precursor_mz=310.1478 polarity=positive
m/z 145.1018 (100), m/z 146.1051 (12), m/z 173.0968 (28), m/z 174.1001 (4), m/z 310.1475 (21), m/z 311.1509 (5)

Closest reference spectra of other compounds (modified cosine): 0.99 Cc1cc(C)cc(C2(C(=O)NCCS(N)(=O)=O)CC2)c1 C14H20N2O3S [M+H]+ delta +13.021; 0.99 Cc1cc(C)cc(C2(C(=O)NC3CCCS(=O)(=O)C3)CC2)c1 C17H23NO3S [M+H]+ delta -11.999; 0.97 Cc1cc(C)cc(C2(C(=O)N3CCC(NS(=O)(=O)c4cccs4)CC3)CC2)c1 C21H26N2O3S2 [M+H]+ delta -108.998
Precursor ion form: [M+H]+
What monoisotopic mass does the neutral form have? 309.1399
Neutral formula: C16H23NO3S
Main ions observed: 173.0968 C12H13O+; 145.1018 C11H13+
What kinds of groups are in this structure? amide; sulfone; benzene ring
Give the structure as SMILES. Cc1cc(C)cc(C2(C(=O)NCCCS(C)(=O)=O)CC2)c1
MS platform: Bruker timsTOF Pro 2
Collision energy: 20 eV
Collision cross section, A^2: 175.7
